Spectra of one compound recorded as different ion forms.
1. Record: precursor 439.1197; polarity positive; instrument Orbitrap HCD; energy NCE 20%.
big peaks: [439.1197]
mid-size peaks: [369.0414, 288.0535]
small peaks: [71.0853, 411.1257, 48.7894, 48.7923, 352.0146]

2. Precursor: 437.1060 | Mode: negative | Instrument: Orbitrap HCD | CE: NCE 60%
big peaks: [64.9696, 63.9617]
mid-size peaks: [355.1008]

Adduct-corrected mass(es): 438.1124 from 439.1197 as [M+H]+, 438.1133 from 437.1060 as [M-H]-.
FORMULA	C19H23ClN4O4S
FRAGMENTS	from the [M+H]+ precursor, 369.0414 C14H14ClN4O4S+; 288.0535 C14H11ClN3O2+
SMILES	Cc1nn2c(c1-c1ccc(Cl)c(S(=O)(=O)NCCC(C)C)c1)NC(=O)CCC2=O
